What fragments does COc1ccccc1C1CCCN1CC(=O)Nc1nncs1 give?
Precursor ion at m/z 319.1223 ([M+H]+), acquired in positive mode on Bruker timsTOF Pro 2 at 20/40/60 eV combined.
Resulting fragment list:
91.0549 : 61% = C7H7+; 102.0127 : 8% = C2H4N3S+; 107.0499 : 7% = C7H7O+; 119.0500 : 7% = C8H7O+; 121.0656 : 64% = C8H9O+; 129.0704 : 6% = C10H9+; 131.0500 : 11% = C9H7O+; 146.0732 : 18%; 161.0969 : 50% = C11H13O+; 190.1233 : 100% = C12H16NO+; 218.1180 : 19% = C13H16NO2+; 319.1228 : 82% = C15H19N4O2S+
